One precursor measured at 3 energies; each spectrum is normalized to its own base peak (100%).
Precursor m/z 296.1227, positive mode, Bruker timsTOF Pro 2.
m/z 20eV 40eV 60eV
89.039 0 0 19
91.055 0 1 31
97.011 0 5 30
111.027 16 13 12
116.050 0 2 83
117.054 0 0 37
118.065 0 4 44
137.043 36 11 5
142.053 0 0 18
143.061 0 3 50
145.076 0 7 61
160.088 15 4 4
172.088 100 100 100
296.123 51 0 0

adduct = [M+H]+
formula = C17H17N3S
smiles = CC1c2ccsc2CCN1c1nc2c(cc1C#N)CCC2
